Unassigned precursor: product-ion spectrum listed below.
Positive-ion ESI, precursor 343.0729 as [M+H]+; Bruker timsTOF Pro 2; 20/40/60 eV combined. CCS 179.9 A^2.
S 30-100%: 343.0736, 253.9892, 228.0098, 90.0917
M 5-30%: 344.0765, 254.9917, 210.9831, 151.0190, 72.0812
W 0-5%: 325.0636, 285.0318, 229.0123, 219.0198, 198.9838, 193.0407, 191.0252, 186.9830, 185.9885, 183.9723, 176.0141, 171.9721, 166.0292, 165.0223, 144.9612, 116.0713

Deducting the [M+H]+ adduct from the precursor gives 343.0729 - 1.0073 = 342.0656 Da.
10 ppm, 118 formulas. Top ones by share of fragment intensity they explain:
C14H16Cl2N4O2 +1.7 ppm, 86%
C13H16ClN4O3P +2.2 ppm, 88%
C9H15FN4O7S +3.1 ppm, 86%
Tied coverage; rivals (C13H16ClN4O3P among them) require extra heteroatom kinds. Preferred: C14H16Cl2N4O2, +1.7 ppm, RDBE 8.
Interpretation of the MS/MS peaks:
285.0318 C11H11Cl2N4O+, loss of C3H6O
253.9892 C10H6Cl2N3O+, loss of C4H11NO
228.0098 C9H8Cl2N3+, loss of C5H9NO2
210.9831 C9H5Cl2N2+, loss of C5H12N2O2
116.0713 C5H10NO2+, loss of C9H7Cl2N3
90.0917 C4H12NO+, loss of C10H5Cl2N3O
72.0812 C4H10N+, loss of C10H7Cl2N3O2
Fragmentation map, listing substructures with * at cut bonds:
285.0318 *N(C)C(=O)Nc1ccn(-c2ccc(Cl)cc2Cl)n1
253.9892 *C(=O)Nc1ccn(-c2ccc(Cl)cc2Cl)n1
228.0098 *Nc1ccn(-c2ccc(Cl)cc2Cl)n1
210.9831 *c1ccn(-c2ccc(Cl)cc2Cl)n1
Compound: 1-[1-(2,4-dichlorophenyl)-1H-pyrazol-3-yl]-3-(1-hydroxypropan-2-yl)-3-methylurea. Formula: C14H16Cl2N4O2. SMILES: C(C)(CO)N(C)C(=O)Nc1ccn(-c2ccc(Cl)cc2Cl)n1.
